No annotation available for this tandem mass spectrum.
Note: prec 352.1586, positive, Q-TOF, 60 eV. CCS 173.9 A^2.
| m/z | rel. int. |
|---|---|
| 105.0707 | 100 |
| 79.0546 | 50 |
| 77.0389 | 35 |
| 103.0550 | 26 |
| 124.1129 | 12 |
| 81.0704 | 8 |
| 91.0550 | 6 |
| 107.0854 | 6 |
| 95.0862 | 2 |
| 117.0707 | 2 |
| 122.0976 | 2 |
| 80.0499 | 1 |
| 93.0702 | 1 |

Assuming [M+H]+, subtracting the adduct gives 352.1586 - 1.0073 = 351.1513 Da for the neutral.
Formula: C18H25NO4S, +2.5 ppm, RDBE 7 (one of 54 candidates at 10 ppm).
Breaking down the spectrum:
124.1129 C8H14N+, loss of C10H12O4S
105.0707 C8H9+, loss of C10H17NO4S
103.0550 C8H7+, loss of C10H19NO4S
91.0550 C7H7+, loss of C11H19NO4S
81.0704 C6H9+, loss of C12H17NO4S
79.0546 C6H7+, loss of C12H19NO4S
77.0389 C6H5+, loss of C12H21NO4S; phenyl
Fragment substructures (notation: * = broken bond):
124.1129 *C1CC2CCCCC2N1*
105.0707 *c1cc(C)ccc1C
103.0550 *c1cc(C)ccc1C
81.0704 *C1CCCCC1*
So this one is methyl 1-(2,5-dimethylbenzenesulfonyl)-octahydro-1H-indole-2-carboxylate, C18H25NO4S, with SMILES COC(=O)C1CC2CCCCC2N1S(=O)(=O)c1cc(C)ccc1C.
